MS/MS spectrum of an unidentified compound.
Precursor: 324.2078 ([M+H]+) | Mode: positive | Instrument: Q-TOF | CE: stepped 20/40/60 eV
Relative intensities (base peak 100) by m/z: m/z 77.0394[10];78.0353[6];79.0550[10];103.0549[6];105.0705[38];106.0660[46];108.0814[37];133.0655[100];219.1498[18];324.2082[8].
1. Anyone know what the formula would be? C20H25N3O
2. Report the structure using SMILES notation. Cc1ccc(C(=O)N2CCN(C(C)c3cccnc3)CC2)cc1C
